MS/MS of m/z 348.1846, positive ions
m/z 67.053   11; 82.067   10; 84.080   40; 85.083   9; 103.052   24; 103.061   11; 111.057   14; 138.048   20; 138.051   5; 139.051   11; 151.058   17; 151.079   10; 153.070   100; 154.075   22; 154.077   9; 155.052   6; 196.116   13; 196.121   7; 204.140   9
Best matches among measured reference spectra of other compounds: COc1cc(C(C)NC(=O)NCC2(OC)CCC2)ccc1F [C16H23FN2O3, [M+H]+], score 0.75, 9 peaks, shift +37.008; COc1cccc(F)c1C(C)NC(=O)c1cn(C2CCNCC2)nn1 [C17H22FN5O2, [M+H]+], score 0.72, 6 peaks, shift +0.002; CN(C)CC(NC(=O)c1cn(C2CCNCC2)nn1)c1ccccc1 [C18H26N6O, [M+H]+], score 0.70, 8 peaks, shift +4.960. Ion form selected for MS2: [M+H]+. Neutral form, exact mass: 347.1758. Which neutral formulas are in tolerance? C18H31Cl2NO (-2.7 ppm), C18H26N3O2P (+3.1 ppm), C17H22FN5O2 (+4.5 ppm), C20H29NS2 (+9.2 ppm), C9H21F4N9O (-9.2 ppm); 37 CHNOPSFCl formulas within 10 ppm. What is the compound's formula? C17H22FN5O2. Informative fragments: 84.080 = tetrahydropyridinium (piperidine type). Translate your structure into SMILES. COc1ccc(F)cc1C(C)NC(=O)c1cn(C2CCNCC2)nn1. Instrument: Bruker timsTOF Pro 2. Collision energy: stepped 20/40/60 eV. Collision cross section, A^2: 199.0.
